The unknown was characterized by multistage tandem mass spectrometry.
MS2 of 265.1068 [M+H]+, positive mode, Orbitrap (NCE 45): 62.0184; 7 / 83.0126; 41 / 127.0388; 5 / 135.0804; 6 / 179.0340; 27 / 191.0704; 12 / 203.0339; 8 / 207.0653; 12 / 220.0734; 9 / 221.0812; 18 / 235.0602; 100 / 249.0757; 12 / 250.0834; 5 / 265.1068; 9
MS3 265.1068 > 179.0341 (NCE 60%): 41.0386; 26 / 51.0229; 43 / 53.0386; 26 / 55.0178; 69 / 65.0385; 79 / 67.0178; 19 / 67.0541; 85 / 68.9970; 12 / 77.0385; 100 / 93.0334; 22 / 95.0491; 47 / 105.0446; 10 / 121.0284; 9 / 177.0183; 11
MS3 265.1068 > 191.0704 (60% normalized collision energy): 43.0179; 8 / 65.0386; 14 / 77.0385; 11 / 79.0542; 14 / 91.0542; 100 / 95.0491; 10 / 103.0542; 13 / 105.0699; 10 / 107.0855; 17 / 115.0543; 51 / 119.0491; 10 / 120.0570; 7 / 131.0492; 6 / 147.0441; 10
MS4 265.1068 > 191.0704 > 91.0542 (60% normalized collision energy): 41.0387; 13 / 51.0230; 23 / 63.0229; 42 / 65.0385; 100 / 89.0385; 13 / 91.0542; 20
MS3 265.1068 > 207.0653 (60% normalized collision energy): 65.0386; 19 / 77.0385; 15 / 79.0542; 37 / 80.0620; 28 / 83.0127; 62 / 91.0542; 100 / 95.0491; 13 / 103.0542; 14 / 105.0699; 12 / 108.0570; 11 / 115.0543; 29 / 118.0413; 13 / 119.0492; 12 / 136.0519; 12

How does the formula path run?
C14H17O5+ -(C3H6O2)-> C11H11O3+
C14H17O5+ -(C3H6O)-> C11H11O4+
Question: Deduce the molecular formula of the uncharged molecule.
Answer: C14H16O5
Question: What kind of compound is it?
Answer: Phenylpropanoids and polyketides > Coumarins and derivatives
Question: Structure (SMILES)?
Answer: COc1cc(C)c2c(OC)c(C)c(=O)oc2c1OC
Question: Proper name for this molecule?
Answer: 4,7,8-trimethoxy-3,5-dimethylchromen-2-one
